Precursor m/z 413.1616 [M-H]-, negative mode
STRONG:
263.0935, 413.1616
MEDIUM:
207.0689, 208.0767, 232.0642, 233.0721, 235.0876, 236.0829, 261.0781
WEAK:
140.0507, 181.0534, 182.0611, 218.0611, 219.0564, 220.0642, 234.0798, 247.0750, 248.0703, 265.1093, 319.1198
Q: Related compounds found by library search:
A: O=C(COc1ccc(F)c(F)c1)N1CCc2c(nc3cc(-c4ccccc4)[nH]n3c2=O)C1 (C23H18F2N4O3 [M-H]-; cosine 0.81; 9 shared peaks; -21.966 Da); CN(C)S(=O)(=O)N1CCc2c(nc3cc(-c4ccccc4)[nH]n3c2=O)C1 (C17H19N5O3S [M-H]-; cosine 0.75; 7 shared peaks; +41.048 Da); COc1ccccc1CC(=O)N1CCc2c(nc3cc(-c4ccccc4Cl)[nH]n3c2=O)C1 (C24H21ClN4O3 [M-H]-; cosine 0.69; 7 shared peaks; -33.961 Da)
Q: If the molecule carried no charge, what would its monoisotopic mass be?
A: 414.1692
Q: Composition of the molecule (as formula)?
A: C24H22N4O3
Q: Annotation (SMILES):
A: c1(-c2ccccc2)cc2nc3c(c(=O)n2[nH]1)CCN(C(=O)C(C)Oc1ccccc1)C3
Q: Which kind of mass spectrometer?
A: Orbitrap ID-X, MSn scans merged into one pseudo-MS2
Q: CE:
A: NCE 20/40/45/60 merged
